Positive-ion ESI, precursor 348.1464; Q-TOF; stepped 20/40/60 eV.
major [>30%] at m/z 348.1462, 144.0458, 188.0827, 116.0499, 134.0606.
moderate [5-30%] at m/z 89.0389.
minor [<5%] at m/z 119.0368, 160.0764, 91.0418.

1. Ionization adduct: [M+H]+
2. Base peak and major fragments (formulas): 188.0827 C10H10N3O+, 144.0458 C9H6NO+, 116.0499 C8H6N+
3. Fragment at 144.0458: C9H6NO+
4. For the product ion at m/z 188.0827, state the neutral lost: C9H8N2O
5. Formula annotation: C19H17N5O2
6. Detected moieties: amide, methoxy, nitrile, benzene ring
7. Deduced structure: COc1ccc(-c2nc(CNC(=O)c3cccc(CC#N)c3)n[nH]2)cc1
